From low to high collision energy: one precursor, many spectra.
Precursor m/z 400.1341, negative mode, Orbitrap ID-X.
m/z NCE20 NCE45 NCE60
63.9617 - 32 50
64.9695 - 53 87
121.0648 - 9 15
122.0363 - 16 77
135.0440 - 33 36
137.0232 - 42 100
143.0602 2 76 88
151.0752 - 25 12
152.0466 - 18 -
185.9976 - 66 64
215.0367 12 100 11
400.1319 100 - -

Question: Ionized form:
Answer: [M-H]-
Question: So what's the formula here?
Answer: C20H23N3O4S
Question: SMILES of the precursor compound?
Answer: COc1cc(S(=O)(=O)NC(C)c2ccc(-n3ccnc3)cc2)c(OC)cc1C
